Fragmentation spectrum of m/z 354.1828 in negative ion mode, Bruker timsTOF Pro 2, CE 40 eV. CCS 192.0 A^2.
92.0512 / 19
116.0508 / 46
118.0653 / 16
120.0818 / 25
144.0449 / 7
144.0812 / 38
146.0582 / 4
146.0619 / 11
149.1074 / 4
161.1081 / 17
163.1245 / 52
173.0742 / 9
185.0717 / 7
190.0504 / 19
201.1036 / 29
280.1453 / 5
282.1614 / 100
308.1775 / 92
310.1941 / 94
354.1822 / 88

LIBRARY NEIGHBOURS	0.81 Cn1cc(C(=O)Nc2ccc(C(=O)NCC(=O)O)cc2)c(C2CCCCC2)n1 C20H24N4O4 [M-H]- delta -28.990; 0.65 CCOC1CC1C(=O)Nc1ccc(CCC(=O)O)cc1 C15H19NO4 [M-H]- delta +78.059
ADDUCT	[M-H]-
CANDIDATE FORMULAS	C11H27FN7O3P (+1.1 ppm), C20H25N3O3 (+1.4 ppm), C17H29ClF3NO (+3.1 ppm), C17H29N3O3S (-8.1 ppm); 44 CHNOPSFCl formulas within 10 ppm
FORMULA	C20H25N3O3
PRECURSOR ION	C20H24N3O3-
SMILES	Cn1cc(C(=O)Nc2ccc(CCC(=O)O)cc2)c(C2CCCCC2)n1
